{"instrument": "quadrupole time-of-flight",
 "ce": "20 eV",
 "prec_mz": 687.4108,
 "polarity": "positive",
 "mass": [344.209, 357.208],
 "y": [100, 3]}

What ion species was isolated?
[2M+H]+
Formula:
C18H25N5O2
Which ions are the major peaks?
344.209 C18H26N5O2+
